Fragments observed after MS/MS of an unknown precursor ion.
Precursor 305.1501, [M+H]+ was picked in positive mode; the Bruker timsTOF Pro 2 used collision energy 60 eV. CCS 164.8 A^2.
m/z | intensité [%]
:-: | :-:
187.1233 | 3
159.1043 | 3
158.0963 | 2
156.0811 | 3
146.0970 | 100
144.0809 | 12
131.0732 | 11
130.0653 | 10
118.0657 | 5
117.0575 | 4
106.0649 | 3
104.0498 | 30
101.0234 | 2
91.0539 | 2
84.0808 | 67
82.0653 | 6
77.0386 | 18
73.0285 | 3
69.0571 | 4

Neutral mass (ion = [M+H]+): 305.1501 - 1.0073 = 304.1428 Da.
formula_candidates=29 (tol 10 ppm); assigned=C16H20N2O4; error=+1.7 ppm; rdbe=8
So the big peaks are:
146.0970 C10H12N+, loss of C6H9NO4
144.0809 C10H10N+, loss of C6H11NO4
104.0498 C7H6N+, loss of C9H15NO4
84.0808 C5H10N+, loss of C11H11NO4; tetrahydropyridinium (piperidine type)
77.0386 C6H5+, loss of C10H16N2O4; phenyl
Each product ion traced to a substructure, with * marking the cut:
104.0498 *CN(*)c1ccccc1
77.0386 *c1ccccc1
Pretty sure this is CN(C(=O)CCC(=O)O)C1CCCN(c2ccccc2)C1=O - formula checks out as C16H20N2O4.
